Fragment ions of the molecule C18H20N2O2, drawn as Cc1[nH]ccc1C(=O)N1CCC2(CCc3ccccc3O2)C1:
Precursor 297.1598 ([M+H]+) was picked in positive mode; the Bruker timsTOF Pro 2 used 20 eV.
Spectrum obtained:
# Mass	I %	Annotation
297.160	84	C18H21N2O2+
216.102	9	C13H14NO2+
190.123	36	C12H16NO+
188.071	9	C11H10NO2+
108.045	100	C6H6NO+
CCS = 171.5
